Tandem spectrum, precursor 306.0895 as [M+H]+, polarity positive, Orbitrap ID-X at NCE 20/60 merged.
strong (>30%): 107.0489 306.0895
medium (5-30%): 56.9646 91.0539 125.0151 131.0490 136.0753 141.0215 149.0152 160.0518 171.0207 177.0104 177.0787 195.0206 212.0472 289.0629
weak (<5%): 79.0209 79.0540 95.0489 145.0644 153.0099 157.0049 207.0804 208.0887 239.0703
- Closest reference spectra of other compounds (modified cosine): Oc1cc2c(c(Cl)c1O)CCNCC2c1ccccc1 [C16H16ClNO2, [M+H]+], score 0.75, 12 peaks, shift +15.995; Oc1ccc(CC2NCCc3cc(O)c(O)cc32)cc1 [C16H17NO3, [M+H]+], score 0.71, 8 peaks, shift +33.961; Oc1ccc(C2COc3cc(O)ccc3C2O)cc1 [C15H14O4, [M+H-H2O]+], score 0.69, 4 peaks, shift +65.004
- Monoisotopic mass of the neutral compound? 305.0819
- Assigned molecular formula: C16H16ClNO3
- Which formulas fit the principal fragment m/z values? 289.0629 C16H14ClO3+; 212.0472 C10H11ClNO2+; 195.0206 C10H8ClO2+; 171.0207 C8H8ClO2+; 160.0518 C7H11ClNO+; 131.0490 C9H7O+; 125.0151 C7H6Cl+; 107.0489 C7H7O+
- Marker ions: 125.0151 = chlorobenzyl; 107.0489 = hydroxybenzyl; 91.0539 = benzyl/tropylium
- Predicted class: Benzazepines
- Common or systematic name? fenoldopam
- In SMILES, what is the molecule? Oc1ccc(C2CNCCc3c2cc(O)c(O)c3Cl)cc1
